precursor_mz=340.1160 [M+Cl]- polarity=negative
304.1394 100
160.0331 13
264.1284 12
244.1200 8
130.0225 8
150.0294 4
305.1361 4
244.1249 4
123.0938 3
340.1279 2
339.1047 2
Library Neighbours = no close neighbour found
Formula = C12H18F3N5O
Precursor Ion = C12H18ClF3N5O-
Groups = amide; secondary amine; pyrrolidine; trifluoromethyl
Smiles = CCC1NCCC1C(=O)NCC(n1cncn1)C(F)(F)F
Instrument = Bruker timsTOF Pro 2
Collision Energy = 20 eV
Ccs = 168.2
